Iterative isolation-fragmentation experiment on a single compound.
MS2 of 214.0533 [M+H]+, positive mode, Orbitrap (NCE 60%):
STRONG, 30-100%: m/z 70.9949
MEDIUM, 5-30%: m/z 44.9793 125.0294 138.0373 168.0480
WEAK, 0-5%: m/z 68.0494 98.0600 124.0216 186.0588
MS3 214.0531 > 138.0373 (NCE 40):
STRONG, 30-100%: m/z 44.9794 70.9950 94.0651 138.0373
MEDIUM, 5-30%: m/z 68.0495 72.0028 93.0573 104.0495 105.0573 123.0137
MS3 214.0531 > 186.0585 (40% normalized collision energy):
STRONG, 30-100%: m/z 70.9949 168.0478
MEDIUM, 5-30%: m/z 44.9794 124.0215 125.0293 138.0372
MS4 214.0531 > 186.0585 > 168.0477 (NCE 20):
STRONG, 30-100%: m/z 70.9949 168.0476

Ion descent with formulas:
C9H12NO3S+ -(C2H4O3)-> C7H8NS+
C9H12NO3S+ -(CO)-> C8H12NO2S+ -(H2O)-> C8H10NOS+
{"formula": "C9H11NO3S", "smiles": "c1sc(C2CCOC2)nc1CC(=O)O"}
